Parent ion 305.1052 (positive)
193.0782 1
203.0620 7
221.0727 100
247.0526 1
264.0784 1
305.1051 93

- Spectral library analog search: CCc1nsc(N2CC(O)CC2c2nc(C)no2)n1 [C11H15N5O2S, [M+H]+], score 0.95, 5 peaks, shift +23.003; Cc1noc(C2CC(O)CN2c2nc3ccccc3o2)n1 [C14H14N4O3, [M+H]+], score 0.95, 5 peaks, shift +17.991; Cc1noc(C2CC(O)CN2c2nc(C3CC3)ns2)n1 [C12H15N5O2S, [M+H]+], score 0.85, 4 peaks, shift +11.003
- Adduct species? [M+H]+
- Molecular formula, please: C14H13FN4O3
- Assign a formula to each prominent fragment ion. 221.0727 C11H10FN2O2+, 203.0620 C11H8FN2O+
- What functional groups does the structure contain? alcohol; benzene ring; pyrrolidine; aryl fluoride
- Which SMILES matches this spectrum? c1(F)ccc2oc(N3CC(O)CC3c3nc(C)no3)nc2c1
- Instrument: Bruker timsTOF Pro 2
- CE: 20 eV
- Collision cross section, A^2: 165.2
